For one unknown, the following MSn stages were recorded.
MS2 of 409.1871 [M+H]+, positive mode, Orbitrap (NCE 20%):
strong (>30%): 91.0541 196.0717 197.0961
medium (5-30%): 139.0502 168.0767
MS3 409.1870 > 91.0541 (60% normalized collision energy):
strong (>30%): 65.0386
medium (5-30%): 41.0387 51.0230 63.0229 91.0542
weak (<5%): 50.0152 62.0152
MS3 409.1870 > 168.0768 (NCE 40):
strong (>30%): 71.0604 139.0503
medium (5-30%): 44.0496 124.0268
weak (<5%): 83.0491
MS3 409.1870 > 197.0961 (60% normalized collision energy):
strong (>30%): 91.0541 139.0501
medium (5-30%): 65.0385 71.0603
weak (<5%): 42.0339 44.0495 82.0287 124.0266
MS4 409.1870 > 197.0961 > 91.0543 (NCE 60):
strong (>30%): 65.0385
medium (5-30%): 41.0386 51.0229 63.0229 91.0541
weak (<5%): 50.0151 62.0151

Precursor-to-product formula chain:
C22H25N4O4+ -(C15H18N4O4)-> C7H7+
C22H25N4O4+ -(C15H15NO2)-> C7H10N3O2+
C22H25N4O4+ -(C8H12N4O3)-> C14H13O+ -(C7H6O)-> C7H7+
FORMULA: C22H24N4O4
SMILES: COc1nn(C)cc1C(=O)NCC(=O)NCc1ccc(OCc2ccccc2)cc1
